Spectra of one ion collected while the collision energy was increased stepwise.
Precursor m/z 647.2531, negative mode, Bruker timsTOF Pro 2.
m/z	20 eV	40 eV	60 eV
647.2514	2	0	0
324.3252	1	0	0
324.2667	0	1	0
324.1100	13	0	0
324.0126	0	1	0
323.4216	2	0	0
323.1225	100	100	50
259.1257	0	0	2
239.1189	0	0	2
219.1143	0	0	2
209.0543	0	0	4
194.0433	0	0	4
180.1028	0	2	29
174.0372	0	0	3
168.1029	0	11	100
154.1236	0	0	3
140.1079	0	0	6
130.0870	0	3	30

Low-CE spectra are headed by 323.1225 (C13H18F3N2O4-); high-CE spectra are headed by 168.1029 (C9H14NO2-).
{"adduct": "[2M-H]-", "fragments": "323.1225 C13H18F3N2O4-; 180.1028 C10H14NO2-; 168.1029 C9H14NO2-; 130.0870 C6H12NO2-", "formula": "C13H19F3N2O4", "name": "(2S)-4-methyl-2-{[5-oxo-1-(2,2,2-trifluoroethyl)pyrrolidin-3-yl]formamido}pentanoic acid", "smiles": "CC(C)CC(NC(=O)C1CC(=O)N(CC(F)(F)F)C1)C(=O)O"}
